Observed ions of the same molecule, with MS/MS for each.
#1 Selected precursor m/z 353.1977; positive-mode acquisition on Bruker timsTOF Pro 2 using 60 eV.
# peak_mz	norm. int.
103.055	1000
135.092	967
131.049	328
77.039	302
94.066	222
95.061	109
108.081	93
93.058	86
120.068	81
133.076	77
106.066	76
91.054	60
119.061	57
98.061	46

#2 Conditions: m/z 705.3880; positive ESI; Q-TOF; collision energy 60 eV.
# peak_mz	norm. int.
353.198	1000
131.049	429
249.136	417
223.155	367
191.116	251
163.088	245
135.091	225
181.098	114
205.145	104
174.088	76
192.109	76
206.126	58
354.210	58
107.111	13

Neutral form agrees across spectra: 352.1904 from 353.1977 as [M+H]+; 352.1904 from 705.3880 as [2M+H]+.
Formula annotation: C20H24N4O2. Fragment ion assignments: from the [M+H]+ precursor, 135.092 C8H11N2+, 131.049 C9H7O+, 103.055 C8H7+, 94.066 C6H8N+, 77.039 C6H5+. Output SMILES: Cn1ncc2c1CC(C(=O)N1CCNC(=O)CC1c1ccccc1)CC2.
